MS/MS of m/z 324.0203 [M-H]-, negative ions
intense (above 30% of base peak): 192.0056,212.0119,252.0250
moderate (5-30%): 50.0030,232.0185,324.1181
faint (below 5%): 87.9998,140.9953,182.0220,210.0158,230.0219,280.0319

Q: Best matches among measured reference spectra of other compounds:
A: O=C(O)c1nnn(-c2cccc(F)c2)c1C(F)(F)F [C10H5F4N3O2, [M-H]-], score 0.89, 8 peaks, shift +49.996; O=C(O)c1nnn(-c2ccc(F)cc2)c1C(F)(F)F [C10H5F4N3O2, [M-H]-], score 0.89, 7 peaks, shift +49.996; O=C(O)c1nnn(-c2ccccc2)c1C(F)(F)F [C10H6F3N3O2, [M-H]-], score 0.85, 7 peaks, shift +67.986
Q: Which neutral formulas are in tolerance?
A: C14H5ClFN7 (-1.0 ppm), C9H16ClF3NO2PS (-1.3 ppm), C11H5F6N3O2 (-3.1 ppm), C8H14F3NO5S2 (+3.2 ppm), C10H11F3N3O2PS (+4.3 ppm); 42 CHNOPSFCl formulas within 5 ppm
Q: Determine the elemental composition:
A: C11H5F6N3O2
Q: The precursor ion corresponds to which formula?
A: C11H4F6N3O2-
Q: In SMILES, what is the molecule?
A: FC(F)(F)c1ccc(-n2nnc(C(=O)O)c2C(F)(F)F)cc1
Q: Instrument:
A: Orbitrap ID-X
Q: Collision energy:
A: stepped or merged NCE 20/30/60
